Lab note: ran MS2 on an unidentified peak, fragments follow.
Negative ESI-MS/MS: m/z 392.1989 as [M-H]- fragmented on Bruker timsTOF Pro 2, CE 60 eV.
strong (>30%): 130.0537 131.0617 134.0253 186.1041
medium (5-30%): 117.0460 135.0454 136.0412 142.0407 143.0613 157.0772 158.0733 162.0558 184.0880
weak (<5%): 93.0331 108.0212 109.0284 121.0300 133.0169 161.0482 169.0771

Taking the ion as [M-H]-, the neutral mass is 392.1989 + 1.0073 = 393.2062 Da.
Candidates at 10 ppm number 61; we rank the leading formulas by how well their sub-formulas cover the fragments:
C20H28FN3O4 -0.5 ppm, 100%
C16H27N9OS +0.6 ppm, 100%
C23H27N3O3 +2.4 ppm, 100%
C18H28ClN7O +4.6 ppm, 100%
C17H28N7O2P +5.0 ppm, 100%
Tied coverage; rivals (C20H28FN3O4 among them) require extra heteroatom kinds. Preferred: C23H27N3O3, +2.4 ppm, RDBE 12.
Key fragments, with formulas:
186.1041 C11H12N3-, loss of C12H14O3
162.0558 C9H8NO2-, loss of C14H18N2O
143.0613 C9H7N2-, loss of C14H19NO3
135.0454 C8H7O2-, loss of C15H19N3O
131.0617 C8H7N2-, loss of C15H19NO3
130.0537 C8H6N2-, loss of C15H20NO3
117.0460 C7H5N2-, loss of C16H21NO3
For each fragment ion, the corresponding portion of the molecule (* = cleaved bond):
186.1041 *N1CCCC1c1nc2ccccc2[nH]1
143.0613 *CC(*)c1nc2ccccc2[nH]1
135.0454 *Oc1ccc(*)cc1OCC
131.0617 *C(*)c1nc2ccccc2[nH]1
Pretty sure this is C1CCC(c2nc3ccccc3[nH]2)N1Cc1ccc(OC(=O)CC)c(OCC)c1 - formula checks out as C23H27N3O3.
